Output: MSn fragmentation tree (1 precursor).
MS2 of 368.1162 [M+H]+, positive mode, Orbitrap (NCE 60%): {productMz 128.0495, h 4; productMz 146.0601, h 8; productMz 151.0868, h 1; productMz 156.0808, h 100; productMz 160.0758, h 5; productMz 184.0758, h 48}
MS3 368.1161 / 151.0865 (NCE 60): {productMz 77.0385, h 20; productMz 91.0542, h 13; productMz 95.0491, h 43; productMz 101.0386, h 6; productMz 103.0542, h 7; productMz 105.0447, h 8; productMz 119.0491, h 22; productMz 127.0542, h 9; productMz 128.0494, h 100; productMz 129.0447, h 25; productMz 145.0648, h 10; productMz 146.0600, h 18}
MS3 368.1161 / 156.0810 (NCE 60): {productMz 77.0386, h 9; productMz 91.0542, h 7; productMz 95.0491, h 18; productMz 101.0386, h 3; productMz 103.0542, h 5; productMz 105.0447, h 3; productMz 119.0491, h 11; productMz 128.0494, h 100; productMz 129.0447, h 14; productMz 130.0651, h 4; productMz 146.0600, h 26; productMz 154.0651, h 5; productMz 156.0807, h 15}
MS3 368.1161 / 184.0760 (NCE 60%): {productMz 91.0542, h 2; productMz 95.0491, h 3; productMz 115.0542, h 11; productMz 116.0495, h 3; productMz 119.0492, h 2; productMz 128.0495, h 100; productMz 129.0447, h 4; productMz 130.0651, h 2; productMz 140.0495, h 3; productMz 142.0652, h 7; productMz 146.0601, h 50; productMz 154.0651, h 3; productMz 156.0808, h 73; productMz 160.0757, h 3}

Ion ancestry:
C20H19ClN3O2+, minus C12H8ClNO gives C8H11N2O+
C20H19ClN3O2+, minus C9H9ClN2O2 gives C11H10N+
C20H19ClN3O2+, minus C8H9ClN2O gives C12H10NO+
formula: C20H18ClN3O2
smiles: O=C(CCc1ccc2ccccc2n1)NCC(=O)Nc1ccc(Cl)cc1
name: N-{[(4-chlorophenyl)carbamoyl]methyl}-3-(quinolin-2-yl)propanamide
